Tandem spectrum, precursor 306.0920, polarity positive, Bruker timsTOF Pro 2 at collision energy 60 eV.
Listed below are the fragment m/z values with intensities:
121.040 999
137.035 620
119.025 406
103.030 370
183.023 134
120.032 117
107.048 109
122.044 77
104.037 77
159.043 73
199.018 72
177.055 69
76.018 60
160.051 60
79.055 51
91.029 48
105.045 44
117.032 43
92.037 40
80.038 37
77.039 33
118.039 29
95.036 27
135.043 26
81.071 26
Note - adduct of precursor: [M+H]+
What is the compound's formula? C14H15N3O3S
Tentative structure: CS(=O)(=O)c1cc(-c2noc(CC3C=CCC3)n2)ccn1
